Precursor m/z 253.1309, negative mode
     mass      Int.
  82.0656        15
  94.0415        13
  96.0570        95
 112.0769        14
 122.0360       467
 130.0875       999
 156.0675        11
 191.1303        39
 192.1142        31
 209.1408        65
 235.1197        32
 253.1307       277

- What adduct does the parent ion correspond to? [M-H]-
- Formula: C11H18N4O3
- Mass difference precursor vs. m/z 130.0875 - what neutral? C5H5N3O
- Annotation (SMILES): CCCCC(NC(=O)Cc1nc(C)n[nH]1)C(=O)O
- MS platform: Bruker timsTOF Pro 2
- Collision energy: 20 eV
- CCS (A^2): 162.2
